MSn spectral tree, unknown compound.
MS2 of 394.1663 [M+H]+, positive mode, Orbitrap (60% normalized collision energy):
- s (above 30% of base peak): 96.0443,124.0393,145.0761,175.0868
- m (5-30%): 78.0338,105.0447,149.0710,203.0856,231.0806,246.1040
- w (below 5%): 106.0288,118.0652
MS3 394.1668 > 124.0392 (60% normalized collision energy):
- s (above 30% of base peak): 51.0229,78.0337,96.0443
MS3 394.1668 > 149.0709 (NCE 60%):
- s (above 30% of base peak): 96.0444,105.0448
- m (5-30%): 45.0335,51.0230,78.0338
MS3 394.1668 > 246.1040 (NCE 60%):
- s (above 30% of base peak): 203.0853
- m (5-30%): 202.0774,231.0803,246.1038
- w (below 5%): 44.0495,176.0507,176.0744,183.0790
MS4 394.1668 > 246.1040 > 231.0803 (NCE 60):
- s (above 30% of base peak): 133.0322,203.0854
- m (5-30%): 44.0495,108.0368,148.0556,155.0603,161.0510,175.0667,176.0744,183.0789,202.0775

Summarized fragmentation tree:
C21H21FN5O2+ -(C13H12FN3O)-> C8H9N2O+
C21H21FN5O2+ -(C8H8N2O)-> C13H13FN3O+ -(CH3)-> C12H10FN3O+
formula	C21H20FN5O2
smiles	COc1ccc(-c2ncnc(N3CCN(C(=O)c4ccccn4)CC3)c2F)cc1
